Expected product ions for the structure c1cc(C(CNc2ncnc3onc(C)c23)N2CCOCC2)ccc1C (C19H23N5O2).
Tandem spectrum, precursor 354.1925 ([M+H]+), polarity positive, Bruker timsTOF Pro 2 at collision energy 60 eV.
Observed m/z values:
| m/z | rel. int. |
|---|---|
| 91.0554 | 30 |
| 105.0707 | 40 |
| 107.0251 | 100 |
| 115.0552 | 68 |
| 117.0707 | 74 |
| 118.0779 | 50 |
| 129.0708 | 87 |
| 132.0814 | 29 |
| 142.0657 | 84 |
| 156.0816 | 31 |
| 181.0768 | 28 |
| 182.0836 | 40 |
CCS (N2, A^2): 187.0
